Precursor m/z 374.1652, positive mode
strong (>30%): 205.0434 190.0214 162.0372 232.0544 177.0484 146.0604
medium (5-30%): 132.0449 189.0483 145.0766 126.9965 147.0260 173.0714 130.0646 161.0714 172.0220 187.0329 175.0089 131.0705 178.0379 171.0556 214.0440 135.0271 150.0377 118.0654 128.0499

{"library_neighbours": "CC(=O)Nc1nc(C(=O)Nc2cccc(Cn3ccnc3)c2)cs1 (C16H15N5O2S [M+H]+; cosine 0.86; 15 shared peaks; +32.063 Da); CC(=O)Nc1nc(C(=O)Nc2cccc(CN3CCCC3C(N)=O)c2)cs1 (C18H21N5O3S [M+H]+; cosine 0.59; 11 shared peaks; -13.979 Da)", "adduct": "[M+H]+", "neutral_mass": "373.1572", "candidate_formulas": "C19H29Cl2NO2 (+1.0 ppm), C18H23N5O2S (+1.8 ppm), C10H27N7O4S2 (+3.6 ppm); 75 CHNOPSFCl formulas within 10 ppm", "formula": "C18H23N5O2S", "fragments": "232.0544 C11H10N3OS+, 205.0434 C10H9N2OS+, 177.0484 C9H9N2S+", "smiles": "CC(=O)Nc1nc(C(=O)Nc2cccc(CN3CCN(C)CC3)c2)cs1", "name": "2-acetamido-N-{3-[(4-methylpiperazin-1-yl)methyl]phenyl}-1,3-thiazole-4-carboxamide", "instrument": "Bruker timsTOF Pro 2", "collision_energy": "60 eV", "ccs": "194.4"}
